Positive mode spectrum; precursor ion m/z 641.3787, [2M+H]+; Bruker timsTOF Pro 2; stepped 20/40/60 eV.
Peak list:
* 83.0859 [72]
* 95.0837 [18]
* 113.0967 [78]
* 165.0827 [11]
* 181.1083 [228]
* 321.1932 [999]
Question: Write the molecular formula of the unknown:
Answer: C16H24N4O3
Question: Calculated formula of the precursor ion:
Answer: C32H49N8O6+
Question: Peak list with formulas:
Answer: 321.1932 C16H25N4O3+; 181.1083 C8H13N4O+; 113.0967 C7H13O+; 83.0859 C6H11+
Question: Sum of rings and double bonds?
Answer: 7
Question: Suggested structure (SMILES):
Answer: CC(C)C1CCOC1C(=O)N1CCN(c2ccc(=O)[nH]n2)CC1
